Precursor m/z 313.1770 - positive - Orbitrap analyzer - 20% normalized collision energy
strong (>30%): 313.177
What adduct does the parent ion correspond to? [M+H]+
Give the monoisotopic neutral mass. 312.1699
Provide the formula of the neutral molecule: C16H20N6O
In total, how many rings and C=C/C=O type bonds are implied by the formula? 10
